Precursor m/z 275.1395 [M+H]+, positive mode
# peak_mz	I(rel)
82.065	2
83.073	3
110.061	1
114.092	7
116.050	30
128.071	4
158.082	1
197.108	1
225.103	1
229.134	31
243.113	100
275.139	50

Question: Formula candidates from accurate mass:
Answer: C7H20ClFN6O2 (+0.7 ppm), C8H18N8OS (-0.7 ppm), C15H18N2O3 (+1.8 ppm), C12H19FN2O4 (-2.4 ppm), C8H15FN8O2 (+7.4 ppm); 18 CHNOPSFCl formulas within 10 ppm
Question: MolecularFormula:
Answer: C15H18N2O3
Question: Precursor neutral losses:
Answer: CH4O (methanol) to 243.113; CH2O2 (formic acid (or H2O + CO)) to 229.134
Question: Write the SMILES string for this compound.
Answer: C(#N)c1ccc(CN2CCCC2(COC)C(=O)O)cc1
Question: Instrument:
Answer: Bruker timsTOF Pro 2
Question: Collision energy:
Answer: 20 eV
Question: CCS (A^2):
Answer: 166.0
